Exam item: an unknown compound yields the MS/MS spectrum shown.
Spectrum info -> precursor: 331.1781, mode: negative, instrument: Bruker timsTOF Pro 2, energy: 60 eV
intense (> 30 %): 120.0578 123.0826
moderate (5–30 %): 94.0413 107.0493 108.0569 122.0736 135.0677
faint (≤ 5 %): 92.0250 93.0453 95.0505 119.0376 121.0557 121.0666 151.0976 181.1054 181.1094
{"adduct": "[M-H]-", "neutral_mass": "332.1848", "precursor_ion": "C17H23N4O3-", "formula": "C17H24N4O3", "rdbe": "8", "smiles": "CCc1cc(C(=O)N(C)CC2OCCC2c2ncn[nH]2)oc1CC"}
